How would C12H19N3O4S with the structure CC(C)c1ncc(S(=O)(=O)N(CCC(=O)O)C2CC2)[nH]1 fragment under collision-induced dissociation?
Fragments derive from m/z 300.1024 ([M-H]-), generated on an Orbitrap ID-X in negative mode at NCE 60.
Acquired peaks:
41.998 176
65.014 448 C3HN2-
69.009 52
108.069 483 C6H8N2-
109.040 212
109.077 355 C6H9N2-
124.064 999
172.031 72 C6H8N2O2S-
